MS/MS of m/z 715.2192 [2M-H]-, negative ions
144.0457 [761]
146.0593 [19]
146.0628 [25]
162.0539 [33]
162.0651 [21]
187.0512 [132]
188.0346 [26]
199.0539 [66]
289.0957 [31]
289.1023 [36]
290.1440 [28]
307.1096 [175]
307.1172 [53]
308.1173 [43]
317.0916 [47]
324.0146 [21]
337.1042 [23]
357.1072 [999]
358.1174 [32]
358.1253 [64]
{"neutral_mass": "358.1129", "formula": "C19H16F2N2O3", "precursor_ion": "C38H31F4N4O6-", "fragments": "187.0512 C10H7N2O2-, 144.0457 C9H6NO-", "name": "N-{2-[2-(difluoromethoxy)phenyl]ethyl}-1-oxo-1,2-dihydroisoquinoline-4-carboxamide", "smiles": "O=C(NCCc1ccccc1OC(F)F)c1c[nH]c(=O)c2ccccc12", "instrument": "Bruker timsTOF Pro 2", "collision_energy": "60 eV", "ccs": "249.7"}
